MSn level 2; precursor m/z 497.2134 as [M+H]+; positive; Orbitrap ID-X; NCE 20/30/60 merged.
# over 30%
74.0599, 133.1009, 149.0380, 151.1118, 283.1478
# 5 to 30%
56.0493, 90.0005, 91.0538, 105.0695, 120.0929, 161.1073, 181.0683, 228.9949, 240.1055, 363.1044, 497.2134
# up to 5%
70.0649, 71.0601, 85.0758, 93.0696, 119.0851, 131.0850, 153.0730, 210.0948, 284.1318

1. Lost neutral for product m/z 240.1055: C12H19NO3S
2. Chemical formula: C24H36N2O5S2
3. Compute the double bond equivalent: 8
4. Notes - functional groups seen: alcohol; sulfonamide; benzene ring
5. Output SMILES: Cc1cc(C)c(C)c(S(=O)(=O)NCCN(CCO)S(=O)(=O)c2c(C)c(C)cc(C)c2C)c1C
